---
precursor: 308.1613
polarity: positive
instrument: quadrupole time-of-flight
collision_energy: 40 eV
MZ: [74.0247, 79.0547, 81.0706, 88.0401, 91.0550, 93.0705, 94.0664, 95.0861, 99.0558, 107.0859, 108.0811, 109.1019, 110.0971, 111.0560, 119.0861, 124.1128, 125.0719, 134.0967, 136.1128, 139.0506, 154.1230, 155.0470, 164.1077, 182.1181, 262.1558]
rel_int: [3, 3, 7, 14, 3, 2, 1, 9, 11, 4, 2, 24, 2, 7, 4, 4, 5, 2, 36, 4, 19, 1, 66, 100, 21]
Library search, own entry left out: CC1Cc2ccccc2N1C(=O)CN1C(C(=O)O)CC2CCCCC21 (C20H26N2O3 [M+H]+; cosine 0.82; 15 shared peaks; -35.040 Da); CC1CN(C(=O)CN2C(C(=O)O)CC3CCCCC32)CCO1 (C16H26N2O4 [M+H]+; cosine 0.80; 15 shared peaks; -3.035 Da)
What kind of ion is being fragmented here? [M+H]+
Possible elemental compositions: C16H17N7 (-1.7 ppm), C15H21N3O4 (+2.7 ppm), C13H23F2N3OS (+3.4 ppm), C16H22FN3S (+7.1 ppm); 22 CHNOPSFCl formulas within 10 ppm
Composition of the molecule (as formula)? C15H21N3O4
Neutral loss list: CH2O2 (formic acid (or H2O + CO)) to 262.1558
functional_groups: carboxylic acid; amide; tertiary amine; pyrrolidine
Structure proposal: C1(C(=O)O)CC2CCCCC2N1CC(=O)Nc1cc(C)on1
